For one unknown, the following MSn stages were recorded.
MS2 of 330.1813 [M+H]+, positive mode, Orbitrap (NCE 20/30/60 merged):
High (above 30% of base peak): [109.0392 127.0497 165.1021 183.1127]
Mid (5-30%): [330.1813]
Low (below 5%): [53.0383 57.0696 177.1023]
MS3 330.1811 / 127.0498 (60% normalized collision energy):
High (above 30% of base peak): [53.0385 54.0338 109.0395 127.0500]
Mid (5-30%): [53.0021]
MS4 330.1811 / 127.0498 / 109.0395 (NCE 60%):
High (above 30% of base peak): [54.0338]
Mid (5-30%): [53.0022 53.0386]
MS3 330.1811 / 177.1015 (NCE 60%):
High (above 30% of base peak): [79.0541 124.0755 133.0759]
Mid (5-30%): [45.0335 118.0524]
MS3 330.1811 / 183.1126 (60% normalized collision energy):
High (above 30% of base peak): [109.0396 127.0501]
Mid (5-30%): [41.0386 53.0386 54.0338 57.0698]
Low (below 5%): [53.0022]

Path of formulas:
C18H24N3O3+, minus C8H11NO2 gives C10H13N2O+
Question: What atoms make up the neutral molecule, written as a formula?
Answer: C18H23N3O3
Question: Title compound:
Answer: 4-[1-(butan-2-yl)-5-methyl-1H-pyrazole-3-carbonyl]-6-methoxy-3,4-dihydro-2H-1,4-benzoxazine
Question: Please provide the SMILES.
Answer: CCC(C)n1nc(C(=O)N2CCOc3ccc(OC)cc32)cc1C
